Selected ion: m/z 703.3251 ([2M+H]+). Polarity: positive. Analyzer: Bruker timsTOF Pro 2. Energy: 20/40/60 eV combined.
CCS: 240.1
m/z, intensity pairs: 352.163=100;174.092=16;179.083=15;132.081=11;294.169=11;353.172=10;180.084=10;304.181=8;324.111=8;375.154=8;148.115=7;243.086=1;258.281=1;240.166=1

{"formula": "C20H21N3O3", "fragments": "179.083 C9H11N2O2+, 174.092 C11H12NO+, 132.081 C9H10N+", "name": "1-methyl-N-[2-(2-oxo-2,3-dihydro-1,3-benzoxazol-3-yl)ethyl]-1,2,3,4-tetrahydroisoquinoline-2-carboxamide", "smiles": "CC1c2ccccc2CCN1C(=O)NCCn1c(=O)oc2ccccc21"}
